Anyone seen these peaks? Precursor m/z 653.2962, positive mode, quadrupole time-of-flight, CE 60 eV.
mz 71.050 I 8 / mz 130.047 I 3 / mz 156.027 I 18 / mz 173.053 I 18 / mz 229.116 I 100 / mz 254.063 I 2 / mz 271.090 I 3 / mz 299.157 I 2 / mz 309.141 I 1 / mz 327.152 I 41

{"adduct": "[2M+H]+", "formula": "C16H20F2N2O3", "fragments": "71.050 C4H7O+", "rdbe": "7", "name": "(2R)-N-{2,6-difluoro-4-[(2-methylpropyl)carbamoyl]phenyl}oxolane-2-carboxamide", "smiles": "CC(C)CNC(=O)c1cc(F)c(NC(=O)C2CCCO2)c(F)c1"}
